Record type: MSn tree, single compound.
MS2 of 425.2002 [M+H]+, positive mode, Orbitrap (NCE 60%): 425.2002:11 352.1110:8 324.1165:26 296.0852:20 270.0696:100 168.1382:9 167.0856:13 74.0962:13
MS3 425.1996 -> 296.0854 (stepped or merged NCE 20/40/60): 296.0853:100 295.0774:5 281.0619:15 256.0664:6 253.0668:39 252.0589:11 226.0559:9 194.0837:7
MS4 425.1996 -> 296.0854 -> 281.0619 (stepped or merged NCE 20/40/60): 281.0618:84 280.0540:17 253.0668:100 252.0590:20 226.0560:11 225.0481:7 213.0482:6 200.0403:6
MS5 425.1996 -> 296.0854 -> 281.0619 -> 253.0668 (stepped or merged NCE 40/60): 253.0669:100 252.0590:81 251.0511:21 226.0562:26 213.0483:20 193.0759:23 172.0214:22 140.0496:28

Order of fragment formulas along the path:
C23H29N4O2S+ -(C7H15NO)-> C16H14N3OS+ -(CH3)-> C15H11N3OS+ -(CO)-> C14H11N3S+
1. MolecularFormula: C23H28N4O2S
2. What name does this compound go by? N,N-DIETHYL-1-[5-(3-METHOXYPHENYL)-[1,3]THIAZOLO[5,4-B]PYRIDIN-2-YL]PIPERIDINE-4-CARBOXAMIDE
3. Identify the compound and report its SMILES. CCN(CC)C(=O)C1CCN(c2nc3ccc(-c4cccc(OC)c4)nc3s2)CC1
